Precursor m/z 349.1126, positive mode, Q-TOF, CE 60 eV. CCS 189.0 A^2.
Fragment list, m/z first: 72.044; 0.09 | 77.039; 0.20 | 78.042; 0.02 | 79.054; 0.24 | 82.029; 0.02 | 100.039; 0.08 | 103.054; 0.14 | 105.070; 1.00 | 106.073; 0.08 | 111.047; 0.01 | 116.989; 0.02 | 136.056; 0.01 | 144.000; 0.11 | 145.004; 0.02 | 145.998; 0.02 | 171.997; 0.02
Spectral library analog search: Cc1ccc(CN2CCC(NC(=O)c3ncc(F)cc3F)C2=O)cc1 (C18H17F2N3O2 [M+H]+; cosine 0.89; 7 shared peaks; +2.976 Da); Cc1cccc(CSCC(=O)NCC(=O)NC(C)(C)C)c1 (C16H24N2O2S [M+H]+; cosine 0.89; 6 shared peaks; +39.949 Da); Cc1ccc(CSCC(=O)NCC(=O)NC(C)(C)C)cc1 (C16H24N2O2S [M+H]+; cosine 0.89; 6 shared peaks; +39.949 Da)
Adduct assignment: [M+H]+
Best-fit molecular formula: C18H18ClFN2O2
Exercise: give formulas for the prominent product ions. 144.000 C6H4ClFN+, 105.070 C8H9+, 103.054 C8H7+, 100.039 C4H6NO2+, 79.054 C6H7+, 77.039 C6H5+, 72.044 C3H6NO+
Present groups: amide, benzene ring, aryl fluoride, aryl chloride
Name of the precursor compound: N-(3-chloro-2-fluorophenyl)-N'-(1-phenylethyl)butanediamide
Structure, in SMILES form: CC(NC(=O)CCC(=O)Nc1cccc(Cl)c1F)c1ccccc1
